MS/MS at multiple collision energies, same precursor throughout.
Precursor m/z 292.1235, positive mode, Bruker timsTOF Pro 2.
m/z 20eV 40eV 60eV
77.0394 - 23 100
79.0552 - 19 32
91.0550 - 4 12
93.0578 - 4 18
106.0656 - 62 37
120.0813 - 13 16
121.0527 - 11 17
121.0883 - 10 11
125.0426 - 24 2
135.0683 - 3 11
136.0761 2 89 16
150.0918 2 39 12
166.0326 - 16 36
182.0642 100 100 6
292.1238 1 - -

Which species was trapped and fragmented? [M+H]+. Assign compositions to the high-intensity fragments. 182.0642 C9H12NOS+; 166.0326 C8H8NOS+; 150.0918 C9H12NO+; 136.0761 C8H10NO+; 121.0883 C8H11N+; 120.0813 C8H10N+; 106.0656 C7H8N+; 93.0578 C6H7N+. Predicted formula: C13H17N5OS. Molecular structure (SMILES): n1nnn(C2CC2)c1SCc1ncc(C)c(OC)c1C.
